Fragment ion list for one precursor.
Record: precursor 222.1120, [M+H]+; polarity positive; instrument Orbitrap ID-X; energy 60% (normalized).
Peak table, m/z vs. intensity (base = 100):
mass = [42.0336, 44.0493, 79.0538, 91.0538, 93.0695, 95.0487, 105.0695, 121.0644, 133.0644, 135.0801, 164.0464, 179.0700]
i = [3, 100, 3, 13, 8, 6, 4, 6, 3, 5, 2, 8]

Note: [M+H]+ assumed; M = 222.1120 - 1.0073 = 221.1047 Da.
5 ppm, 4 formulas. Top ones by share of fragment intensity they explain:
C10H17F2NS -1.1 ppm, 77%
C7H16ClN5O +1.7 ppm, 64%
C12H15NO3 -2.1 ppm, 100%
C6H16N5O2P +2.5 ppm, 80%
Best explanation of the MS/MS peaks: C12H15NO3 (-2.1 ppm, RDBE 6).
Working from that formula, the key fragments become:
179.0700 C10H11O3+, loss of C2H5N
135.0801 C9H11O+, loss of C3H5NO2
133.0644 C9H9O+, loss of C3H7NO2
121.0644 C8H9O+, loss of C4H7NO2
105.0695 C8H9+, loss of C4H7NO3
95.0487 C6H7O+, loss of C6H9NO2
93.0695 C7H9+, loss of C5H7NO3
91.0538 C7H7+, loss of C5H9NO3; benzyl/tropylium
44.0493 C2H6N+, loss of C10H10O3
Natural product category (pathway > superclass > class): Alkaloids > Tyrosine alkaloids > Amarylidaceae alkaloids
These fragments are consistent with Hydrocotarnine, C12H15NO3 (COc1c2c(cc3c1OCO3)CCN(C)C2).
